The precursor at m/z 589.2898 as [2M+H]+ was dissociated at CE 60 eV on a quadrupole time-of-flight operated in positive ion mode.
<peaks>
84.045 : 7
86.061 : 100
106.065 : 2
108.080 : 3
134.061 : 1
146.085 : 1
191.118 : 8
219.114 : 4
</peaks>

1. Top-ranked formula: C15H22N2O2S
2. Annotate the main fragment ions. 219.114 C12H15N2O2+, 191.118 C11H15N2O+, 108.080 C7H10N+, 86.061 C4H8NO+, 84.045 C4H6NO+
3. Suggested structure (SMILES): CC(C)SCc1cccc(NC(=O)C2COCCN2)c1
